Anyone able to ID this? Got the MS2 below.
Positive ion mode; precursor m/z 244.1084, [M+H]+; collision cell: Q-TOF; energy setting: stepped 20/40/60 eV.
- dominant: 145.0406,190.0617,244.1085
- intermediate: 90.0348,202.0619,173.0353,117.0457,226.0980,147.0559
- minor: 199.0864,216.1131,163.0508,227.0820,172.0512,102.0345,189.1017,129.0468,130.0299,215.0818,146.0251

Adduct [M+H]+ -> M = 244.1084 - 1.0073 = 243.1011 Da
Mass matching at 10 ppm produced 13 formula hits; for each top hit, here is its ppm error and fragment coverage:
C5H15ClFN7O +0.2 ppm, 92%
C13H13N3O2 +1.4 ppm, 99%
C8H14ClN7 +4.9 ppm, 90%
C8H13F4N3O +6.8 ppm, 52%
Given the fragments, C13H13N3O2 is the most plausible formula (+1.4 ppm; RDBE 9).
Product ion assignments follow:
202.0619 C10H8N3O2+, loss of C3H6
190.0617 C9H8N3O2+, loss of C4H6
173.0353 C9H5N2O2+, loss of C4H9N
145.0406 C8H5N2O+, loss of C5H9NO
117.0457 C7H5N2+, loss of C6H9NO2
Matched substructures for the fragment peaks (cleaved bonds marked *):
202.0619 *CNC(=O)c1nc2ccccc2c(=O)[nH]1
190.0617 *NC(=O)c1nc2ccccc2c(=O)[nH]1
173.0353 *C(=O)c1nc2ccccc2c(=O)[nH]1
145.0406 *c1nc2ccccc2c(=O)[nH]1
Answer: N-(cyclopropylmethyl)-4-oxo-3,4-dihydroquinazoline-2-carboxamide; C13H13N3O2; O=C(NCC1CC1)c1nc2ccccc2c(=O)[nH]1
